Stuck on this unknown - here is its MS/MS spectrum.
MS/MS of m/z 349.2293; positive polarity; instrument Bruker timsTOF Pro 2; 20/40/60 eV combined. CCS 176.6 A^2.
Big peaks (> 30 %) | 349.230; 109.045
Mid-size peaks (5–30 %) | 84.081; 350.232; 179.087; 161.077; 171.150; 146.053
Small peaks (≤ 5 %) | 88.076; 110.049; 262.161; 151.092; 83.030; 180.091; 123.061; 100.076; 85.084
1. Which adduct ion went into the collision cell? [M+H]+
2. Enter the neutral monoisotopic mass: 348.2213
3. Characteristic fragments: 109.045 = fluorobenzyl, 84.081 = tetrahydropyridinium (piperidine type)
4. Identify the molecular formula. C20H29FN2O2
5. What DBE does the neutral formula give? 7
6. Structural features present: amide, tertiary amine, benzene ring, piperidine, morpholine, aryl fluoride
7. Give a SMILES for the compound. CC(CC(=O)N1CCC(N2CCOCC2)CC1)Cc1cccc(F)c1
8. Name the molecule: 4-(3-fluorophenyl)-3-methyl-1-[4-(morpholin-4-yl)piperidin-1-yl]butan-1-one
